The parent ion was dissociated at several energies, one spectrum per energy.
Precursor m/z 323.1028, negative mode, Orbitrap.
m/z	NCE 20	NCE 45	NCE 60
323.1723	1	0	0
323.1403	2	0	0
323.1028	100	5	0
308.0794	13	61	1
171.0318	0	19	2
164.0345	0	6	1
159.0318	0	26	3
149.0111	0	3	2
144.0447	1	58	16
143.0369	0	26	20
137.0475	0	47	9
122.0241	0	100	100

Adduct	[M-H]-
Fragments	308.0794 C17H12N2O4-; 171.0318 C10H5NO2-; 144.0447 C9H6NO-; 143.0369 C9H5NO-; 137.0475 C7H7NO2-
Formula	C18H16N2O4
Name	N-(2,4-dimethoxyphenyl)-4-hydroxyquinoline-3-carboxamide
Smiles	COc1ccc(NC(=O)c2c[nH]c3ccccc3c2=O)c(OC)c1
